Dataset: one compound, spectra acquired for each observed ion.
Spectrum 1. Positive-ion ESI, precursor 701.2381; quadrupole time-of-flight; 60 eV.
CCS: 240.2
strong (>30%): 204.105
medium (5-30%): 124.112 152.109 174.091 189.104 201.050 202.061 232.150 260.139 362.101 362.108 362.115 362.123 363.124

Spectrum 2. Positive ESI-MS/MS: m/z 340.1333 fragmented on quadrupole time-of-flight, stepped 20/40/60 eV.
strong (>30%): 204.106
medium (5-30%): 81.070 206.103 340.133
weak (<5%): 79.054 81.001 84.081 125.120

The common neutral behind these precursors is 339.1244 from 701.2381 as [2M+Na]+; 339.1260 from 340.1333 as [M+H]+.
1. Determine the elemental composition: C15H21N3O4S
2. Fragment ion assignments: from the [M+H]+ precursor, 204.106 C9H18NO2S+; 81.070 C6H9+; 81.001 CH5O2S+; 79.054 C6H7+
3. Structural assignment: c1occc1-c1noc(CN(C)C2CCCCC2S(C)(=O)=O)n1
